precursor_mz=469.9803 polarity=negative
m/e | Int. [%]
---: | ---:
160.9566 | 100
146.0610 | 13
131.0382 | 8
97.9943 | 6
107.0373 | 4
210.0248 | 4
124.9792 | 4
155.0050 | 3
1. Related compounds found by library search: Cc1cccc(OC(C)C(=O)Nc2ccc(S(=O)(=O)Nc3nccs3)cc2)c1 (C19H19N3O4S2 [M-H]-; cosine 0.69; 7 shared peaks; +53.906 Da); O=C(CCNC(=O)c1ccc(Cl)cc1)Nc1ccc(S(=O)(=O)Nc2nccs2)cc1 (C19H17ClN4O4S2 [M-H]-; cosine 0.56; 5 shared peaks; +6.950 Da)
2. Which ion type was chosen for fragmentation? [M-H]-
3. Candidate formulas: C18H15Cl2N3O4S2 (-1.1 ppm), C11H12Cl2FN9O3S2 (+2.2 ppm), C18H12Cl2FN3O5S (+3.6 ppm), C15H11ClF4N3O4PS (+9.2 ppm); 382 CHNOPSFCl formulas within 10 ppm
4. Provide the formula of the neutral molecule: C18H15Cl2N3O4S2
5. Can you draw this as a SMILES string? c1(NC(=O)C(C)Oc2ccc(Cl)cc2Cl)ccc(S(=O)(=O)Nc2nccs2)cc1
6. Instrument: Bruker timsTOF Pro 2
7. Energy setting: 60 eV
8. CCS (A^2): 204.0
